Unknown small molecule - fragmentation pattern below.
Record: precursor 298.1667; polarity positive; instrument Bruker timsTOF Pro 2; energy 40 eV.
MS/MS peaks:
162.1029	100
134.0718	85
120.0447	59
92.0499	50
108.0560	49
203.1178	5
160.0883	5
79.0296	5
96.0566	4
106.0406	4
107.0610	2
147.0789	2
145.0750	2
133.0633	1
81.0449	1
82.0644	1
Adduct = [M+H]+
Neutral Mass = 297.1590
Fragments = 162.1029 C9H12N3+; 134.0718 C7H8N3+; 120.0447 C7H6NO+; 108.0560 C5H6N3+; 92.0499 C6H6N+
Formula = C16H19N5O
Groups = amide; aniline nitrogen; pyridine; piperidine; pyrimidine
Smiles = C1(NC(=O)c2ccc(C)nc2)CCCN(c2ncccn2)C1
